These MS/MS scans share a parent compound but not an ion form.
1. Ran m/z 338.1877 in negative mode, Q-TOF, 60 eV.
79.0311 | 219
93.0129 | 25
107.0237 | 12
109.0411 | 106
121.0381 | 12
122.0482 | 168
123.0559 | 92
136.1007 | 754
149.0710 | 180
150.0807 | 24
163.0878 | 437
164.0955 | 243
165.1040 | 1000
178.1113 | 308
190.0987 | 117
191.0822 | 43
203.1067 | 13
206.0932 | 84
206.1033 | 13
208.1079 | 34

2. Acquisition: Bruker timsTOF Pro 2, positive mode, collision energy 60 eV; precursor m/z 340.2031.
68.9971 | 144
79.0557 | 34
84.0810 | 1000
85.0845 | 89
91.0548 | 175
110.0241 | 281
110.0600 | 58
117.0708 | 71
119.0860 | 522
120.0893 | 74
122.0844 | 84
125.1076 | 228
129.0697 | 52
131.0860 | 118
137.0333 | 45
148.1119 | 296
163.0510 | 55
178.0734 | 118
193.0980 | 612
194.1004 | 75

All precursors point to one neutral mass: 339.1950 from 338.1877 as [M-H]-; 339.1958 from 340.2031 as [M+H]+.
Formula: C20H25N3O2
Fragments: from the [M+H]+ precursor, 193.0980 C10H13N2O2+, 148.1119 C10H14N+, 125.1076 C7H13N2+, 119.0860 C9H11+, 91.0548 C7H7+
Smiles: c1cccc2c1CCN(C(=O)c1c(C)nc(C(C)(C)C)[nH]c1=O)CC2
